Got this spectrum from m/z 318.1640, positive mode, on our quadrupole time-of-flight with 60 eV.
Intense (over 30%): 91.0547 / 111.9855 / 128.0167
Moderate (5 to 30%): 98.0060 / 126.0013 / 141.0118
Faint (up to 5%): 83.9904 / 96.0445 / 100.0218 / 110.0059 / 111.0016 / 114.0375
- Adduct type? [M+H]+
- Base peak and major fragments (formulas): 128.0167 C5H6NOS+, 126.0013 C5H4NOS+, 111.9855 C4H2NOS+, 98.0060 C4H4NS+, 91.0547 C7H7+
- What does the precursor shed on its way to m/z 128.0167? C12H18N2
- Which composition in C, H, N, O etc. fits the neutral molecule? C17H23N3OS
- Compute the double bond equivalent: 8
- Predicted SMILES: CCC(Cc1ccccc1)N(CC)C(=O)c1csc(CN)n1
- Any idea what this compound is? 2-(aminomethyl)-N-ethyl-N-(1-phenylbutan-2-yl)-1,3-thiazole-4-carboxamide
